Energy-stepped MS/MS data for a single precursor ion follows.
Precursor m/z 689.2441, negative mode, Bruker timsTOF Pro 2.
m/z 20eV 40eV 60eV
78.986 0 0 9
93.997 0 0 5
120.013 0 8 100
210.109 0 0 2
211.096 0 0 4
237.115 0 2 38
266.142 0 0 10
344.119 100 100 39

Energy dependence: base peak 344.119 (C16H18N5O2S-) at low CE -> 120.013 (C3H6NO2S-) at high CE.
adduct	[2M-H]-
formula	C16H19N5O2S
smiles	CS(=O)(=O)NC1CN(c2nc(-c3cccnc3)nc3c2CCC3)C1
